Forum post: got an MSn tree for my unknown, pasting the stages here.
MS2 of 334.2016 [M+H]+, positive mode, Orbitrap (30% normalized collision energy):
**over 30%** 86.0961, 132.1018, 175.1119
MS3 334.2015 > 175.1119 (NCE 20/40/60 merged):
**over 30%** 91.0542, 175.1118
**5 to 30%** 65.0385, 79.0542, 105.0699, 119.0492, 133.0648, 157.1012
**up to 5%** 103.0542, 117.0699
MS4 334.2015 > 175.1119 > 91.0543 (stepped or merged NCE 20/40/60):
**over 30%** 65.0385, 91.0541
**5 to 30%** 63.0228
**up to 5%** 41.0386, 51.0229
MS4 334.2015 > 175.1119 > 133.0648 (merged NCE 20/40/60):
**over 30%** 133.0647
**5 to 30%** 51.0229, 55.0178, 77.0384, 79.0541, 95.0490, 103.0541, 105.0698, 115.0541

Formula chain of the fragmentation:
C19H28NO4+ -(C7H13NO3)-> C12H15O+ -(C5H8O)-> C7H7+
C19H28NO4+ -(C7H13NO3)-> C12H15O+ -(C3H6)-> C9H9O+
Formula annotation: C19H27NO4. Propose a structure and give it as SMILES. CC(C)CC(NC(=O)Cc1ccc2c(c1)CCC(C)(C)O2)C(=O)O.
